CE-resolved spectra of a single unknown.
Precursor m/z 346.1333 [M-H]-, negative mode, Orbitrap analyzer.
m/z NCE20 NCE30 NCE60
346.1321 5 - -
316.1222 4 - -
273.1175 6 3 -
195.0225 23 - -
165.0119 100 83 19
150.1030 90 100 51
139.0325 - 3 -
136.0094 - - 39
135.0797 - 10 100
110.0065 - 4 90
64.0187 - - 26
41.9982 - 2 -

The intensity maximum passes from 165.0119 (C7H5N2OS-) at low energy to 135.0797 (C7H9N3-) at high energy.
Formula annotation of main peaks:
195.0225 C8H7N2O2S-; 165.0119 C7H5N2OS-; 150.1030 C8H12N3-; 136.0094 C6H4N2S-; 135.0797 C7H9N3-; 110.0065 C5H4NS-
Molecular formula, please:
C16H21N5O2S
Please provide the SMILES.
Cc1ccc(NC(=O)NCc2nc3c(s2)COCC3)c(N(C)C)n1
